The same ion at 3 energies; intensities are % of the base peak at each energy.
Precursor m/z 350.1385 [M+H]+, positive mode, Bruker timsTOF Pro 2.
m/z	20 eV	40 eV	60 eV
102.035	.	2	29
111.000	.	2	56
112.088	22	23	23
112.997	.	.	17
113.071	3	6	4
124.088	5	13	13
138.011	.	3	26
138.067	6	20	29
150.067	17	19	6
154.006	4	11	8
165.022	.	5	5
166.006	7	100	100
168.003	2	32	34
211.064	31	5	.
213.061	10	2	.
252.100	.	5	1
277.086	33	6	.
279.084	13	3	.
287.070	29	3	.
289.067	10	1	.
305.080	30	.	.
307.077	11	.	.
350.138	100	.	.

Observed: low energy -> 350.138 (C16H21ClN5O2+) base peak; high energy -> 166.006 (C8H5ClNO+) base peak.
1. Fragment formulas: 305.080 C14H14ClN4O2+, 287.070 C14H12ClN4O+, 277.086 C13H14ClN4O+, 211.064 C10H12ClN2O+, 166.006 C8H5ClNO+, 154.006 C7H5ClNO+, 150.067 C7H8N3O+, 138.067 C6H8N3O+
2. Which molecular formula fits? C16H20ClN5O2
3. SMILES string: Clc1ccc(NCC(=O)Nc2cc(C)nn2C)c(C(=O)NCC)c1
